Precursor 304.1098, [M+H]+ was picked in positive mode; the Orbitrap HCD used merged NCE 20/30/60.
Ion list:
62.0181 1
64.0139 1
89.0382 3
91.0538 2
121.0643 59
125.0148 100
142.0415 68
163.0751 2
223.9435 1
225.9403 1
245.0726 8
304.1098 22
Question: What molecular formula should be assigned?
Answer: C17H18ClNO2
Question: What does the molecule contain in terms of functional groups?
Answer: amide, methoxy, benzene ring, aryl chloride
Question: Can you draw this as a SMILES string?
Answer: COc1ccc(CCC(=O)NCc2ccccc2Cl)cc1
